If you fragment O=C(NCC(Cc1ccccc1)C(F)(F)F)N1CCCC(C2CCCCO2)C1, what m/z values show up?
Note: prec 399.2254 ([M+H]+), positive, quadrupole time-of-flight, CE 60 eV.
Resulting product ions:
70.066	41	C4H8N+
71.050	26	C4H7O+
77.039	41	C6H5+
79.055	62	C6H7+
81.070	69	C6H9+
84.081	59	C5H10N+
91.055	80
93.070	70	C7H9+
95.049	27	C6H7O+
96.081	56	C6H10N+
107.086	29	C8H11+
110.097	45	C7H12N+
151.112	40	C10H15O+
152.144	26	C10H18N+
168.139	28	C10H18NO+
170.154	100	C10H20NO+
